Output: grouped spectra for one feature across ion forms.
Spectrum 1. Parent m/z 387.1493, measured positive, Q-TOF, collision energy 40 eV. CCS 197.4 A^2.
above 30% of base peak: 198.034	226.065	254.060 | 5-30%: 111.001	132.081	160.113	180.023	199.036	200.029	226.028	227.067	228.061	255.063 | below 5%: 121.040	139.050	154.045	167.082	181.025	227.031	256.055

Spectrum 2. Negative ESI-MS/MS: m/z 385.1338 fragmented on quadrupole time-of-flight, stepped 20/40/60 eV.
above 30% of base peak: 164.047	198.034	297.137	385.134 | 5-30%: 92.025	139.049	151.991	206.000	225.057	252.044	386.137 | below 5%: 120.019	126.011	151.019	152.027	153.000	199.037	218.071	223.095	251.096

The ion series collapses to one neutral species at 386.1420 from 387.1493 as [M+H]+; 386.1411 from 385.1338 as [M-H]-.
Q: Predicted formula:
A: C19H22N4O3S
Q: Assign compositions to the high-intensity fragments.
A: from the [M+H]+ precursor, 226.065 C9H12N3O2S+, 226.028 C8H8N3O3S+, 180.023 C7H6N3OS+, 132.081 C9H10N+, 111.001 C4H3N2S+
Q: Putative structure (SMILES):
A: CCOC(=O)c1cnc(SC(C)C(=O)N2CCc3ccccc3C2)nc1N
